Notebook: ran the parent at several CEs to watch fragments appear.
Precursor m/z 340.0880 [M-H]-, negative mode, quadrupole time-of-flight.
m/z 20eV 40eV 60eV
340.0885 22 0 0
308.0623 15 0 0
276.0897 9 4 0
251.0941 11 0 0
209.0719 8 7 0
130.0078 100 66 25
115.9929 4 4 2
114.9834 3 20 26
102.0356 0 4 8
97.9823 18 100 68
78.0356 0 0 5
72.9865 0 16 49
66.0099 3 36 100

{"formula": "C16H15N5O2S", "smiles": "COc1nnc(NC(=O)NC(c2ccccc2)c2ccncc2)s1"}
